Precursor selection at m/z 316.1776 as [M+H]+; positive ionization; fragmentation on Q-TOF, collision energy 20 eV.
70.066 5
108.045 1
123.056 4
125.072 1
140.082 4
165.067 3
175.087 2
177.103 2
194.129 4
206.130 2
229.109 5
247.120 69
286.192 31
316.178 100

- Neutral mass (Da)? 315.1695
- State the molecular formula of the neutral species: C16H21N5O2
- Which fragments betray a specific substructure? 70.066 = pyrrolinium (proline/pyrrolidine immonium)
- How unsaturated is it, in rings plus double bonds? 9
- Groups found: amide, secondary amine, pyridine, pyrrolidine, pyrazole
- Give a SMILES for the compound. Cc1cnn(CC(=O)NCc2ccncc2OC2CCNC2)c1
